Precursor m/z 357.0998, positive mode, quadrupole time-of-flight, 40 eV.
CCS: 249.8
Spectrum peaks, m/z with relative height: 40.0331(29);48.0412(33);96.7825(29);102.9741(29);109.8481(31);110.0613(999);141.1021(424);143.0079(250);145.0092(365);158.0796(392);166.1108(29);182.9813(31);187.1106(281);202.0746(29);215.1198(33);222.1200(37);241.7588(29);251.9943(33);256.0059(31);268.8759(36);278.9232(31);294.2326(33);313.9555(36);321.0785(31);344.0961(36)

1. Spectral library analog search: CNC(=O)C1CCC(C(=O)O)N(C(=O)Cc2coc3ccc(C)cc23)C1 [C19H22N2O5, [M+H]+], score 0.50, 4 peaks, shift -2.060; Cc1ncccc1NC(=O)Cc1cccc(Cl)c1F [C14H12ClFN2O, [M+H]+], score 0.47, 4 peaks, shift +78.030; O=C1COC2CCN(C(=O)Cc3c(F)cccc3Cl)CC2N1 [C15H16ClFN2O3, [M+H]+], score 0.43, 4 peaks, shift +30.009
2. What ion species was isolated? [M+H]+
3. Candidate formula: C16H18ClFN2O4
4. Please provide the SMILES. CNC(=O)C1CCC(C(=O)O)N(C(=O)Cc2ccc(Cl)c(F)c2)C1
5. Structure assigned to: (2S,5S)-1-[2-(4-chloro-3-fluorophenyl)acetyl]-5-(methylcarbamoyl)piperidine-2-carboxylic acid
